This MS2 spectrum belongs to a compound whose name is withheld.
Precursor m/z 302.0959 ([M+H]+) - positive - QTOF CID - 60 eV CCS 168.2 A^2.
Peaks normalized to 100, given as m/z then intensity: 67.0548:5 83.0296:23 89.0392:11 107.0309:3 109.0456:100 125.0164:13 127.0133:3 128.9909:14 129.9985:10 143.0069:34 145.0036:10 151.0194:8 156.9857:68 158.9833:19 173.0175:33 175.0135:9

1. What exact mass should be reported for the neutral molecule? 301.0881
2. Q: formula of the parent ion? C14H18ClFNO3+
3. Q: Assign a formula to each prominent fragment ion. 156.9857 C7H3ClFO+, 143.0069 C7H5ClF+, 109.0456 C7H6F+
4. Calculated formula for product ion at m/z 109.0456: C7H6F+
5. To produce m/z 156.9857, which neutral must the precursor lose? C7H15NO2
6. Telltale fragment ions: 109.0456 = fluorobenzyl
7. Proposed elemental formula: C14H17ClFNO3
8. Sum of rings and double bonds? 6
9. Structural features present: ester; methoxy; secondary amine; benzene ring; aryl fluoride; aryl chloride
10. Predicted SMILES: C1CCC(NC(C(=O)OC)c2ccc(Cl)c(F)c2)CO1
